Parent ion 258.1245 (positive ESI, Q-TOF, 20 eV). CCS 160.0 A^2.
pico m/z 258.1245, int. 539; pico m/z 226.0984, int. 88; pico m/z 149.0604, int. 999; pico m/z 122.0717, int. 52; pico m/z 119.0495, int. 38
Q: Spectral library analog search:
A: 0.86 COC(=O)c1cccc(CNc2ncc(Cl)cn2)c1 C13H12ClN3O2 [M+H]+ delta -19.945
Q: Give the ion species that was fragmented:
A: [M+H]+
Q: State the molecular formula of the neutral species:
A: C14H15N3O2
Q: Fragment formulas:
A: 226.0984 C13H12N3O+; 149.0604 C9H9O2+; 122.0717 C6H8N3+; 119.0495 C8H7O+
Q: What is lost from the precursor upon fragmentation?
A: CH4O (methanol) to 226.0984
Q: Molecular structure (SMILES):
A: COC(=O)c1cccc(CNc2nccc(C)n2)c1
